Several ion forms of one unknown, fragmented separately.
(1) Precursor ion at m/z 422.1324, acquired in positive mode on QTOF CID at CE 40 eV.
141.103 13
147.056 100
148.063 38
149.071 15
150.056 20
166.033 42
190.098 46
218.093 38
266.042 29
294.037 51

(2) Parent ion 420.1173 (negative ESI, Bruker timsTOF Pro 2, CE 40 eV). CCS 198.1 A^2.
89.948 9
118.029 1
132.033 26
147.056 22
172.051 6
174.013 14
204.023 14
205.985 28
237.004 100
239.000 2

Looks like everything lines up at 421.1251 from 422.1324 as [M+H]+, 421.1246 from 420.1173 as [M-H]- neutral.
{"formula": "C18H23N5O3S2", "fragments": "from the [M-H]- precursor, 205.985 C8H4N3S2-; 174.013 C8H4N3S-; 147.056 C8H7N2O-", "smiles": "c1ccc(Nc2nnc(SC(C)C(=O)N3CCN(C(C)=O)CC3)s2)c(OC)c1", "name": "1-(4-acetylpiperazin-1-yl)-2-({5-[(2-methoxyphenyl)amino]-1,3,4-thiadiazol-2-yl}sulfanyl)propan-1-one"}
